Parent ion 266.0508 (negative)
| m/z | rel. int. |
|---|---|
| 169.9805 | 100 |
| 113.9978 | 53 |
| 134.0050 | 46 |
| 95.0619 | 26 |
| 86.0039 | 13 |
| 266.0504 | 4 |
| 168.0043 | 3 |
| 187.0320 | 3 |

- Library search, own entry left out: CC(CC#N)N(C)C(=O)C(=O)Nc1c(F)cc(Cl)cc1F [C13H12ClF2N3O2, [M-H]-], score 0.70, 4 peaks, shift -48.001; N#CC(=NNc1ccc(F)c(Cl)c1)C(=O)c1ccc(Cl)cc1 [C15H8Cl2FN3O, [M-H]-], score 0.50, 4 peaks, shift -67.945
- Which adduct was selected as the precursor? [M-H]-
- Neutral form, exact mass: 267.0575
- Provide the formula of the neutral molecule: C12H11ClFN3O
- Assigned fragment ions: 134.0050 C7HFNO-; 95.0619 C5H7N2-; 86.0039 C6N-
- Determine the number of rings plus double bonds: 8
- Functional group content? amide, benzene ring, pyrazole, aryl fluoride, aryl chloride
- Report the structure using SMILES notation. N(C(=O)c1cc(C)nn1C)c1ccc(F)c(Cl)c1
- Which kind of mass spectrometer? Bruker timsTOF Pro 2
- CE: 40 eV
